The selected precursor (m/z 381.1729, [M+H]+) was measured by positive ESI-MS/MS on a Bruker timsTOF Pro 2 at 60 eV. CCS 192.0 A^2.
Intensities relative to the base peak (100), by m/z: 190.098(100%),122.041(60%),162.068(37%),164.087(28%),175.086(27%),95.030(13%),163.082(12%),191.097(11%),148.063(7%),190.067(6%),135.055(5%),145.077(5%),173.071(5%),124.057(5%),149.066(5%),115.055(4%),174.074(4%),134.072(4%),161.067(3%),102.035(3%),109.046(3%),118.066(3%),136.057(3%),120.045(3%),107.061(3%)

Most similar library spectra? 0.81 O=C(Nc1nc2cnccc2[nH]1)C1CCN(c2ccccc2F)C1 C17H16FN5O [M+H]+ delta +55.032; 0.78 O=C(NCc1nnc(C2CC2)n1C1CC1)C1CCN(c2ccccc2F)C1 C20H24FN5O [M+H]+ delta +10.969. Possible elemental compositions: C23H25ClN2O (+0.2 ppm), C10H24ClF3N8O2 (-1.7 ppm), C21H21FN4O2 (+2.0 ppm), C18H25ClF4N2 (+3.6 ppm), C12H25ClN8O4 (-8.2 ppm); 94 CHNOPSFCl formulas within 10 ppm. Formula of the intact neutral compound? C21H21FN4O2. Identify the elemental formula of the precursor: C21H22FN4O2+. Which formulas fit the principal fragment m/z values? 190.098 C10H12N3O+; 164.087 C10H11FN+; 163.082 C10H10FN+; 149.066 C9H8FN+; 124.057 C7H7FN+; 122.041 C7H5FN+; 115.055 C9H7+; 95.030 C6H4F+. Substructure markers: 109.046 = fluorobenzyl. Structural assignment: Cc1cc(=O)c(-c2noc(C3CCN(c4ccccc4F)C3)n2)c2n1CCC2.
